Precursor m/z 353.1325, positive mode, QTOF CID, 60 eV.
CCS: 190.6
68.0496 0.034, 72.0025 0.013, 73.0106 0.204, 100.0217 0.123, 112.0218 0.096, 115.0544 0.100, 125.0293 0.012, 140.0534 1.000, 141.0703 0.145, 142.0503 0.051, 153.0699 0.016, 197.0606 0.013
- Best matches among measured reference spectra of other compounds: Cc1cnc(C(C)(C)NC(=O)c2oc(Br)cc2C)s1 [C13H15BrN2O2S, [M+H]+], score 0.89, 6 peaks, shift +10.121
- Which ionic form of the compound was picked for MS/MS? [M+H]+
- What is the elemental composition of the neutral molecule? C20H20N2O2S
- Which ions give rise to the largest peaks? 141.0703 C11H9+; 140.0534 C7H10NS+; 100.0217 C4H6NS+; 68.0496 C4H6N+
- List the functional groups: amide; benzene ring; thiazole
- SMILES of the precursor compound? Cc1csc(C(C)(C)NC(=O)c2cccc(Oc3ccccc3)c2)n1
